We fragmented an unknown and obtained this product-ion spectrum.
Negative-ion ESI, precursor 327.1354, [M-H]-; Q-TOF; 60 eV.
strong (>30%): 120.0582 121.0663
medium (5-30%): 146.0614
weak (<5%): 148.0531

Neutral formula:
C18H20N2O4
SMILES:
O(CC(=O)O)c1c(C)cc(C(=O)NC(C)c2cccnc2)cc1C
